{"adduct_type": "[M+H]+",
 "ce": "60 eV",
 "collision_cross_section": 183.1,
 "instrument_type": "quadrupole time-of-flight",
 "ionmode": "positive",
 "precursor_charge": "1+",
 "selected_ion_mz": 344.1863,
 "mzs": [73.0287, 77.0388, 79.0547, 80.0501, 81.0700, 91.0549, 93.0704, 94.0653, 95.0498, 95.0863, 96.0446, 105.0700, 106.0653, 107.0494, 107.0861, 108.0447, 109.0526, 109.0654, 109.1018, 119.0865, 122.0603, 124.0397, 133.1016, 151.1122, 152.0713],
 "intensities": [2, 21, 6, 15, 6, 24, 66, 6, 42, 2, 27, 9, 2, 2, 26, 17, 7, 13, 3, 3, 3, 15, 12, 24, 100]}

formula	C20H25NO4
smiles	O=C(CC12CC3CC(CC(O)(C3)C1)C2)Nc1cccc2c1OCCO2
name	N-(2,3-dihydro-1,4-benzodioxin-5-yl)-2-(3-hydroxyadamantan-1-yl)acetamide
